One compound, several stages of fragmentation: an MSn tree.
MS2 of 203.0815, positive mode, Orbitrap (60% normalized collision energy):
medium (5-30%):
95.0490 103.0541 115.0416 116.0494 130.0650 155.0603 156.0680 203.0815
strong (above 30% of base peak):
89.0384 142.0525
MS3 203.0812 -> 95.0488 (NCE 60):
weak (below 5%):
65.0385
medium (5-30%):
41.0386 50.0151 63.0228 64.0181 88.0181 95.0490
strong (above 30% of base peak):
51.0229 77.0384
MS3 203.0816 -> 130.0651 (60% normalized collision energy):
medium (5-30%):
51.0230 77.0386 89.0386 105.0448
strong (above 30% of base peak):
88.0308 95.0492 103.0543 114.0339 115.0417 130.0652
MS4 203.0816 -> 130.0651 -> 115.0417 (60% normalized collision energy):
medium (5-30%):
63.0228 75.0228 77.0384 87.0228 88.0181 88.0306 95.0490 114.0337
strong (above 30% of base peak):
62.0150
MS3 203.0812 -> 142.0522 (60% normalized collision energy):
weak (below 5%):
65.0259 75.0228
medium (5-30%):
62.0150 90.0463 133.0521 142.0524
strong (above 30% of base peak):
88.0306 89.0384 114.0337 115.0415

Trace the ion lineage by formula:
C11H11N2O2+ -(C2H5O2)-> C9H6N2+
adduct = [M+H]+
formula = C11H10N2O2
smiles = Cc1cc(C(=O)O)nn1-c1ccccc1
